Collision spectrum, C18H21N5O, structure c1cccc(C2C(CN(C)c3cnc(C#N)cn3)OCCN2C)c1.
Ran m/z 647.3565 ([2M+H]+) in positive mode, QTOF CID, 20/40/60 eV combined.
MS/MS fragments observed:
324.182 100
249.113 5
190.125 18
147.068 25
CCS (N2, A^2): 255.4
